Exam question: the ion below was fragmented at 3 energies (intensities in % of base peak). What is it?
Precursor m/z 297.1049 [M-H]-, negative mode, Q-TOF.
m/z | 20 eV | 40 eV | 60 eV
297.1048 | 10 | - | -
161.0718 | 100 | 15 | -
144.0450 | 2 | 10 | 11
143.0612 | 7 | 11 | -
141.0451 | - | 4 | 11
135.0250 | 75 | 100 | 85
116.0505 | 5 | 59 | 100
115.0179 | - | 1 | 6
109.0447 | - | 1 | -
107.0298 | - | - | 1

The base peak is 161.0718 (C9H9N2O-) when the collision energy is low and 116.0505 (C8H6N-) when it is high.
Question: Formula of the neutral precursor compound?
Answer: C17H15FN2O2
Question: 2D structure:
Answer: NC(=O)C1Cc2ccccc2N1C(=O)Cc1ccc(F)cc1
